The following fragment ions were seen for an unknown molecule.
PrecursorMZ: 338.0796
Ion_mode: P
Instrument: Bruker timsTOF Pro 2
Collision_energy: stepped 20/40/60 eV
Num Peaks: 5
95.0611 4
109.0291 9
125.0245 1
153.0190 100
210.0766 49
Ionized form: [M+H]+
Label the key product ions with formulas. 210.0766 C10H12NO4+; 153.0190 C7H5O4+; 109.0291 C6H5O2+
Top-ranked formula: C16H16ClNO5
Ring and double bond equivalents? 9
Structure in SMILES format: Cc1cc(C(=O)O)oc1C(=O)NCC(C)Oc1cccc(Cl)c1
